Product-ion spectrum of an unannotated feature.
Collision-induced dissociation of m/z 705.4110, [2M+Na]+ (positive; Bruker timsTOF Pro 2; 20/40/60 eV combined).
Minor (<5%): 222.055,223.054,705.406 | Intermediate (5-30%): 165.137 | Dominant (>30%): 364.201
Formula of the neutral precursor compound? C20H27N3O2. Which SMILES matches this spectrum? CN(CC1(N(C)C)CCC1)C(=O)NC(c1ccccc1)c1ccco1.
